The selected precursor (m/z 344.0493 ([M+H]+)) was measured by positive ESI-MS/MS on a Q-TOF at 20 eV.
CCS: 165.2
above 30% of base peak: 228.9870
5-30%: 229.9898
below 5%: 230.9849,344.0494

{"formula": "C14H18BrNO4", "smiles": "COc1ccc(CN2CCCC2C(=O)O)c(Br)c1OC"}
